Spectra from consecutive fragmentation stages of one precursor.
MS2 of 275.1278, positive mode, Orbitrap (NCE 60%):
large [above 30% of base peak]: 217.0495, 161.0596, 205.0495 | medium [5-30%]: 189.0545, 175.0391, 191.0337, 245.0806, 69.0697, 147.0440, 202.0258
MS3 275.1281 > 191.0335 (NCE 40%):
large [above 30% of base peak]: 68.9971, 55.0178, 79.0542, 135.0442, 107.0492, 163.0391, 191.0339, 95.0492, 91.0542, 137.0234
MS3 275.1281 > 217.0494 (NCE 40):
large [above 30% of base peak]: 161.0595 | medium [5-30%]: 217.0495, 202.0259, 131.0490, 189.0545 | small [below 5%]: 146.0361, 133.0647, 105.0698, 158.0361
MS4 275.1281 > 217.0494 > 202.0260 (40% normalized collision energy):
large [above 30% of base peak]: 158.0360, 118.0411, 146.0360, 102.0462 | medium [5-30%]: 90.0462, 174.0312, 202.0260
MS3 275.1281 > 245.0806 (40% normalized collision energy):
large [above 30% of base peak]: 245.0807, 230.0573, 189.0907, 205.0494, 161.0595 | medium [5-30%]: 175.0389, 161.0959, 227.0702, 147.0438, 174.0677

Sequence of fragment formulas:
C16H19O4+ -(C6H12)-> C10H7O4+
C16H19O4+ -(C4H10)-> C12H9O4+ -(CH3)-> C11H6O4+
C16H19O4+ -(C2H6)-> C14H13O4+
{"adduct": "[M+H]+", "formula": "C16H18O4", "class": "Phenylpropanoids and polyketides / Coumarins and derivatives", "np_class": "Shikimates and Phenylpropanoids > Coumarins", "smiles": "COc1cc2oc(=O)ccc2c(OC)c1CC=C(C)C", "name": "Toddaculin"}
